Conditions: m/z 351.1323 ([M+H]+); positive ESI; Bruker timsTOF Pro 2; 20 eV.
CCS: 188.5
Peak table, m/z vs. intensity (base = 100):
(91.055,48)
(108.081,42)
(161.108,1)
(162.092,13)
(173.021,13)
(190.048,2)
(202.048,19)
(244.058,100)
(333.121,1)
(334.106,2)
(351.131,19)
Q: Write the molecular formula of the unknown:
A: C18H17F3N2O2
Q: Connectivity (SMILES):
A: c1ccc(C(F)(F)F)cc1C(=O)NCCC(=O)NCc1ccccc1
